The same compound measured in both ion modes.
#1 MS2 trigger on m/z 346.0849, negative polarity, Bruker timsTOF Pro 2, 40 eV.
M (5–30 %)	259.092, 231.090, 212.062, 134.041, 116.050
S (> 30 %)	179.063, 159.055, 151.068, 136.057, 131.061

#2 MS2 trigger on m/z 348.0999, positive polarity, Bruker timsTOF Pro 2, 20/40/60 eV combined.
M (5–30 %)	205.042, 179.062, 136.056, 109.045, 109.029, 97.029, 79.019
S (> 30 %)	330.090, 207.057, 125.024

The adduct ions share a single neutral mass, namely 347.0922 from 346.0849 as [M-H]-, 347.0926 from 348.0999 as [M+H]+.
{"formula": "C16H14FN3O5", "fragments": "from the [M+H]+ precursor, 330.090 C16H13FN3O4+, 207.057 C10H8FN2O2+, 205.042 C10H6FN2O2+, 179.062 C9H8FN2O+, 109.045 C7H6F+", "smiles": "O=C(O)c1ccc(CNC(=O)c2cc(N3CCNC3=O)ccc2F)o1"}
